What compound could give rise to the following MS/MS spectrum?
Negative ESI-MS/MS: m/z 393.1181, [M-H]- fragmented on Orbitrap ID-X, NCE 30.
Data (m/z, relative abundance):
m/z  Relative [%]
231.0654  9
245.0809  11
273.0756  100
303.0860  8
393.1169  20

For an [M-H]- ion, the uncharged species has mass 393.1181 + 1.0073 = 394.1254 Da.
Candidate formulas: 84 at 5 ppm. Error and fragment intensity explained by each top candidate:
C11H25F2N4O5PS +0.6 ppm, 100%
C12H19FN6O8 +1.4 ppm, 100%
C13H15FN10O4 -2.0 ppm, 100%
C19H22O9 -2.6 ppm, 100%
Tied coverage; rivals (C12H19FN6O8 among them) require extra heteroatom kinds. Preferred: C19H22O9, -2.6 ppm, RDBE 9.
Diagnostic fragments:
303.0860 C16H15O6-, loss of C3H6O3
273.0756 C15H13O5-, loss of C4H8O4
245.0809 C14H13O4-, loss of C5H8O5
231.0654 C13H11O4-, loss of an anhydrohexose (C6H10O5)
Interpreted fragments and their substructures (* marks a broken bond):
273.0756 *C(O)C(*)c1c(O)cc(C)c2c(=O)cc(CC(C)=O)oc12
245.0809 *C(*)c1c(O)cc(C)c2c(=O)cc(CC(C)=O)oc12
231.0654 *c1c(O)cc(C)c2c(=O)cc(CC(C)=O)oc12
Identification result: Aloeresin B (C19H22O9) with SMILES CC(=O)Cc1cc(=O)c2c(C)cc(O)c(C3OC(CO)C(O)C(O)C3O)c2o1.
From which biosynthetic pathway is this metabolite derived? Polyketides; Chromanes; Chromones
Which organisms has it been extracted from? Aloe vera, Aloe ferox and others
